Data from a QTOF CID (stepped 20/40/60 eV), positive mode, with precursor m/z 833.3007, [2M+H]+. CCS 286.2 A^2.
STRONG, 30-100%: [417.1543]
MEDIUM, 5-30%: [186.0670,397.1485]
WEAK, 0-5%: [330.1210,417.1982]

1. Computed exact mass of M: 416.1460
2. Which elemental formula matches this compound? C21H19F3N4O2
3. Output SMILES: Cn1cnc(-c2ccc(C(=O)N3CCOC(c4ccc(C(F)(F)F)cc4)C3)cc2)n1
4. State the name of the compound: 4-[4-(1-methyl-1H-1,2,4-triazol-3-yl)benzoyl]-2-[4-(trifluoromethyl)phenyl]morpholine
